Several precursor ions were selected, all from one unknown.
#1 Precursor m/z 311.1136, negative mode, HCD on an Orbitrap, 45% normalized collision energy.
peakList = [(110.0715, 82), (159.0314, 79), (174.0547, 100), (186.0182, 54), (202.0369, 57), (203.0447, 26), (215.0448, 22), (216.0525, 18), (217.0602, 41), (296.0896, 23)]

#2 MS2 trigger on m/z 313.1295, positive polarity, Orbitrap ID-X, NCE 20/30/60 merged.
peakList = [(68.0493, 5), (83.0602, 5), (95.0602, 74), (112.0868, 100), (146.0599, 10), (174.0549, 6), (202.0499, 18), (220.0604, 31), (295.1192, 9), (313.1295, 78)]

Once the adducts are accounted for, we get 312.1209 from 311.1136 as [M-H]-; 312.1222 from 313.1295 as [M+H]+.
{"formula": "C16H16N4O3", "fragments": "from the [M-H]- precursor, 296.0896 C15H12N4O3-, 217.0602 C11H9N2O3-, 203.0447 C10H7N2O3-, 202.0369 C10H6N2O3-, 110.0715 C5H8N3-", "smiles": "COc1ccc2c(=O)c(C(=O)NCCc3cnc[nH]3)c[nH]c2c1"}
